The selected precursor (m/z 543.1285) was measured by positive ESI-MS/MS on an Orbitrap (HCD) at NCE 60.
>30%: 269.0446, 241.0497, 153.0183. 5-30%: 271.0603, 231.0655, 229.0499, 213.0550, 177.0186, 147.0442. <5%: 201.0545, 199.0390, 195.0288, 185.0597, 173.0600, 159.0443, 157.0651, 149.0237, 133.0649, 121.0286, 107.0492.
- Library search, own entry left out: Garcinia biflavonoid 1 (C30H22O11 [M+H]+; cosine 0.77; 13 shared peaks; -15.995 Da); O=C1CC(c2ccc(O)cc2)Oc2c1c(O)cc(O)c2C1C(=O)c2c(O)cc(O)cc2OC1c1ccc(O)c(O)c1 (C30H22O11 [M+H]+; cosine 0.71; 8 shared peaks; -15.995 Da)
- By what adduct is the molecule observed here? [M+H]+
- Formulas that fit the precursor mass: C30H22O10 (-0.1 ppm), C26H27ClN4O3S2 (-0.2 ppm), C29H23ClF4N2S (+1.0 ppm), C19H31Cl2F3N2O6S (-3.6 ppm), C22H26ClF2N6O2PS (-3.7 ppm); 349 CHNOPSFCl formulas within 5 ppm
- Formula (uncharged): C30H22O10
- Can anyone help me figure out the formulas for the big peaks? 271.0603 C15H11O5+; 269.0446 C15H9O5+; 241.0497 C14H9O4+; 231.0655 C13H11O4+; 213.0550 C13H9O3+; 177.0186 C9H5O4+; 153.0183 C7H5O4+; 147.0442 C9H7O2+
- Please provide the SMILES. O=C1CC(c2ccc(O)cc2)Oc2c1c(O)cc(O)c2C1C(=O)c2c(O)cc(O)cc2OC1c1ccc(O)cc1
- Family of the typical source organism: Clusiaceae
